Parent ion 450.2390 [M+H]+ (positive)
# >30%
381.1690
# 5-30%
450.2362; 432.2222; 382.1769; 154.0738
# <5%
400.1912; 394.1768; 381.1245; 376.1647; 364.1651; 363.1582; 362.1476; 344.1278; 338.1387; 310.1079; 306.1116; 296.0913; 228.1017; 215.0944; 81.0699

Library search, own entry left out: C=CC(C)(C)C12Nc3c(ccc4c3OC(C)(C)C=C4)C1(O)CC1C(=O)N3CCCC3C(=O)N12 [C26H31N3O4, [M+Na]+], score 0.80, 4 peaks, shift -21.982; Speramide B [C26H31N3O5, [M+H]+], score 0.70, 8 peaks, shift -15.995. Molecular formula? C26H31N3O4. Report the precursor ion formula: C26H32N3O4+. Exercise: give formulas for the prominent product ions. 382.1769 C21H24N3O4+, 381.1690 C21H23N3O4+, 154.0738 C7H10N2O2+. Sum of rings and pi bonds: 13. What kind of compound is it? 1-benzopyrans. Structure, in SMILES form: C(=C)C(C)(C)C1(CC2NC(=O)C3CCCN3C2=O)C(=O)Nc2cc3c(cc21)C=CC(C)(C)O3. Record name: Asperversiamide H. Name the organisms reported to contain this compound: Aspergillus versicolor. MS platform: Orbitrap ID-X. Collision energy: NCE 20.
